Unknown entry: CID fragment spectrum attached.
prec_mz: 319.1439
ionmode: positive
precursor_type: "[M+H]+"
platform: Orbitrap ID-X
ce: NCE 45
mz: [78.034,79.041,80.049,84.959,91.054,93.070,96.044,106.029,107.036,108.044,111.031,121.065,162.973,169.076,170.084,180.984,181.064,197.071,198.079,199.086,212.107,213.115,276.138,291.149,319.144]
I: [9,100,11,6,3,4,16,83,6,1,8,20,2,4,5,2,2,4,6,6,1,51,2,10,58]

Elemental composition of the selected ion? C20H19N2O2+. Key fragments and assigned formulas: 213.115 C14H15NO+, 121.065 C8H9O+, 106.029 C6H4NO+, 80.049 C5H6N+, 79.041 C5H5N+. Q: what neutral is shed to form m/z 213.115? C6H4NO. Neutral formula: C20H18N2O2. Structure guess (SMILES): Cc1ccc(Oc2ccc(NC(=O)c3ccncc3)cc2)cc1C.
